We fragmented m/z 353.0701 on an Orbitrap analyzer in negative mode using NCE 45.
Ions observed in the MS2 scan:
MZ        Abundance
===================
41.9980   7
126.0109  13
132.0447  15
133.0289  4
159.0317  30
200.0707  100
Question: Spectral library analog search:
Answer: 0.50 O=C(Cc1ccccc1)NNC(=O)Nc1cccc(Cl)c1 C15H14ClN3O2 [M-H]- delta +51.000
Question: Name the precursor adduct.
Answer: [M-H]-
Question: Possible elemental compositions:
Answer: C14H12F2N4O5 (-0.6 ppm), C19H15ClN2O3 (+0.7 ppm), C15H16FN2O5P (-2.0 ppm), C16H16ClFN2O4 (-2.5 ppm), C13H10N10OS (+4.0 ppm); 62 CHNOPSFCl formulas within 5 ppm
Question: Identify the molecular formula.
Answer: C19H15ClN2O3
Question: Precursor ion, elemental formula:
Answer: C19H14ClN2O3-
Question: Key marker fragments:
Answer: 41.9980 = cyanate
Question: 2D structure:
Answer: C(=O)(Nc1c(C(=O)Nc2cccc(Cl)c2)oc2ccccc12)C1CC1
